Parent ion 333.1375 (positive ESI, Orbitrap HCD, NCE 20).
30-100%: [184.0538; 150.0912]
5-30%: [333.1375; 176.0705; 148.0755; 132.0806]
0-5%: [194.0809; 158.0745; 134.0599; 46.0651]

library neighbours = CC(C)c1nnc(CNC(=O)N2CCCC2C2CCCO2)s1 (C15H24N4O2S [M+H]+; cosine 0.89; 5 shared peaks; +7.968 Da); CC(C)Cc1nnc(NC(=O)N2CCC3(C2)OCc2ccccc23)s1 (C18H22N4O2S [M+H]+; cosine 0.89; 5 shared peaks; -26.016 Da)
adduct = [M+H]+
formula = C16H20N4O2S
fragments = 184.0538 C7H10N3OS+, 176.0705 C10H10NO2+, 158.0745 C6H12N3S+, 150.0912 C9H12NO+, 148.0755 C9H10NO+, 132.0806 C9H10N+
smiles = CCCCc1nnc(NC(=O)N2CC(CO)c3ccccc32)s1
